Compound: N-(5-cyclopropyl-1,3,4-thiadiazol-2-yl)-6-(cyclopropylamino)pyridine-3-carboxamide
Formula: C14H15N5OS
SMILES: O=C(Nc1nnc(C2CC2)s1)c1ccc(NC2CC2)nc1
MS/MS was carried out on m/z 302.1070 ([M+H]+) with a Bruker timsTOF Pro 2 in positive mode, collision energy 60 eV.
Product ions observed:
78.034;0.54 C5H4N+ | 91.030;0.19 C5H3N2+ | 106.066;0.24 | 118.053;0.34 C7H6N2+ | 119.061;0.76 C7H7N2+ | 121.040;0.31 C6H5N2O+ | 133.077;0.63 C8H9N2+ | 134.084;1.00 C8H10N2+
